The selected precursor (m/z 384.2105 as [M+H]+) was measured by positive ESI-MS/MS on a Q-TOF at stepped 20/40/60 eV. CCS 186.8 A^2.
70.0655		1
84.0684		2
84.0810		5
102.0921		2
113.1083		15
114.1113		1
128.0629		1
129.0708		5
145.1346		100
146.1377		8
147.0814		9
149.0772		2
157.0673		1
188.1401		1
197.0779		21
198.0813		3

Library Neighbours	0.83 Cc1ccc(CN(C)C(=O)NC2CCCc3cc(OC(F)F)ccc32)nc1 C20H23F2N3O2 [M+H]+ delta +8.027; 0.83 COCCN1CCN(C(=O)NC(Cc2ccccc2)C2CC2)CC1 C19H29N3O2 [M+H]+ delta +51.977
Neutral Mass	383.2020
Candidate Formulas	C19H27F2N3O3 (+3.1 ppm), C17H24F3N7 (-3.4 ppm), C12H24F3N9O2 (+7.1 ppm); 53 CHNOPSFCl formulas within 10 ppm
Formula	C19H27F2N3O3
Smiles	COCCN1CCN(C(=O)NC2CCCc3cc(OC(F)F)ccc32)CC1
